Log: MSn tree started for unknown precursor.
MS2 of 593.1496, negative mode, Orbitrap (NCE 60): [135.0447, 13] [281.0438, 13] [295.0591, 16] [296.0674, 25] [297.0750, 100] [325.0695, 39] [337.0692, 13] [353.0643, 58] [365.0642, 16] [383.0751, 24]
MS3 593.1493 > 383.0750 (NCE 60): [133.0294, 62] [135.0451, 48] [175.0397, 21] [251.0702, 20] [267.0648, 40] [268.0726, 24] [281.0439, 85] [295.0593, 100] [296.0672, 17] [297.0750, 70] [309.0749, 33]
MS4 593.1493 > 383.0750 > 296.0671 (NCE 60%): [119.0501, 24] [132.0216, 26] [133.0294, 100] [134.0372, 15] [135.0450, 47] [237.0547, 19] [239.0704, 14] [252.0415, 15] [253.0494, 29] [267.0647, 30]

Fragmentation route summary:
C27H29O15- -(C7H14O7)-> C20H15O8- -(C3H3O3)-> C17H12O5-
Adduct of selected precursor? [M-H]-. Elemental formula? C27H30O15. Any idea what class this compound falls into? Phenylpropanoids and polyketides > Isoflavonoids > Isoflavonoid C-glycosides. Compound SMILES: O=c1c(-c2ccc(O)cc2)coc2c(C3OC(CO)C(O)C(O)C3O)c(O)c(C3OC(CO)C(O)C(O)C3O)c(O)c12. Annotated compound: Paniculatin.
